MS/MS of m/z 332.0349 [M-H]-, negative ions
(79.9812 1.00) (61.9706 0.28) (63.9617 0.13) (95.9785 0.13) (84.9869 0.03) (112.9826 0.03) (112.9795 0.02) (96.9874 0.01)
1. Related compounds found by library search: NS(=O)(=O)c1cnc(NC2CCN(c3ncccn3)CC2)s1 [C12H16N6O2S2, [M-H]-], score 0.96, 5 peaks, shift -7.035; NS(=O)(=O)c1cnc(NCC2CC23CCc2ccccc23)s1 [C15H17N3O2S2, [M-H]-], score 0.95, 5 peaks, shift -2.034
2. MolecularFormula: C12H13F2N3O2S2
3. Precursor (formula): C12H12F2N3O2S2-
4. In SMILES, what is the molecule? C(CC)(Nc1ncc(S(N)(=O)=O)s1)c1cc(F)ccc1F
5. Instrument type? Bruker timsTOF Pro 2
6. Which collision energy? 60 eV
7. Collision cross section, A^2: 173.0
